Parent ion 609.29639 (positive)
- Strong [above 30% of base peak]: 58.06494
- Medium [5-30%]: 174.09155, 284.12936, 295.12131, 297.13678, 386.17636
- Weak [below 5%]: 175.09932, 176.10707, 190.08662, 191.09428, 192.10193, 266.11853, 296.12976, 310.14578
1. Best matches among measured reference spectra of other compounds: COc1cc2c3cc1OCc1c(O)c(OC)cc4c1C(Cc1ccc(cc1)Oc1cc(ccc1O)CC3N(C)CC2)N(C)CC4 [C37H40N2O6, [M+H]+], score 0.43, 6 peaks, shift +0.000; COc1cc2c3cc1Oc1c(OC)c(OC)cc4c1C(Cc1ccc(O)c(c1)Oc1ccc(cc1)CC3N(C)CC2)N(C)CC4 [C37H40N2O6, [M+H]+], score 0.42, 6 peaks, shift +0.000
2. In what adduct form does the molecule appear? [M]+
3. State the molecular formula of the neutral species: C37H41N2O6+
4. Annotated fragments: 58.06494 C3H8N+
5. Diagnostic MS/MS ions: 58.06494 = dimethyliminium
6. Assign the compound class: Organic oxygen compounds > Organooxygen compounds > Ethers
7. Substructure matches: phenol; methoxy; tertiary amine; quaternary ammonium; benzene ring
8. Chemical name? tubocurarine chloride
9. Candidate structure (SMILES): c1c2ccc(O)c1Oc1cc3c(cc1OC)CCN(C)C3Cc1ccc(cc1)Oc1c(O)c(OC)cc3c1C(C2)[N+](C)(C)CC3
10. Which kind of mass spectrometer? Orbitrap ID-X
11. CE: NCE 45%
